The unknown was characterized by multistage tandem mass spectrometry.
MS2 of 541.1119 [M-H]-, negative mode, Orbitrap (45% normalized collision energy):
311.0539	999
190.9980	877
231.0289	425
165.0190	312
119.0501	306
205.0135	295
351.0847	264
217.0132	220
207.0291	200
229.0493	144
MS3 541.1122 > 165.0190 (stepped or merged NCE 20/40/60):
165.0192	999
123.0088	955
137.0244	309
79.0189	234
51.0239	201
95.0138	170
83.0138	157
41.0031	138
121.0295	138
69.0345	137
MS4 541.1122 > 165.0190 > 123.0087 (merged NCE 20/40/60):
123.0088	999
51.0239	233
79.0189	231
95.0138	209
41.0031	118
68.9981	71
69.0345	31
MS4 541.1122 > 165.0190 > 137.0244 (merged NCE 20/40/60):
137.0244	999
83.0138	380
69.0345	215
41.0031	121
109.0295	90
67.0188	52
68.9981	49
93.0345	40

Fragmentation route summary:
C30H21O10- -(C22H16O6)-> C8H5O4- -(C2H2O)-> C6H3O3-
C30H21O10- -(C22H16O6)-> C8H5O4- -(CO)-> C7H5O3-
{"formula": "C30H22O10", "smiles": "O=C1CC(c2ccc(O)cc2)Oc2cc(O)c(-c3c(O)cc(O)c4c3OC(c3ccc(O)cc3)CC4=O)c(O)c21", "name": "Rhusflavone"}
